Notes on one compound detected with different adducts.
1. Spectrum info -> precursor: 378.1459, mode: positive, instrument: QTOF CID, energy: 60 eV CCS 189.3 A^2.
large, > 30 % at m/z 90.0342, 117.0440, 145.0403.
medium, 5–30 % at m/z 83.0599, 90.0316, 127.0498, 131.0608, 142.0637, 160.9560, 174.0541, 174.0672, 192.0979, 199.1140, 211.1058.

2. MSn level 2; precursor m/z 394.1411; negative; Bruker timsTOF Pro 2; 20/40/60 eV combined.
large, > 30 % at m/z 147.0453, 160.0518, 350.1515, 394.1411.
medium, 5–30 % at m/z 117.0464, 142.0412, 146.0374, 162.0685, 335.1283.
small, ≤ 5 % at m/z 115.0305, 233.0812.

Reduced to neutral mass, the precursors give 395.1492 from 378.1459 as [M+H-H2O]+; 395.1484 from 394.1411 as [M-H]-.
{"formula": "C21H21N3O5", "fragments": "from the [M-H]- precursor, 350.1515 C20H20N3O3-, 160.0518 C8H6N3O-, 147.0453 C9H7O2-, 142.0412 C8H4N3-, 117.0464 C7H5N2-", "smiles": "O=C(c1cccc2cn[nH]c12)N1CCc2cc(OC)c(OC)cc2C1CC(=O)O", "name": "2-[2-(1H-indazole-7-carbonyl)-6,7-dimethoxy-1,2,3,4-tetrahydroisoquinolin-1-yl]acetic acid"}
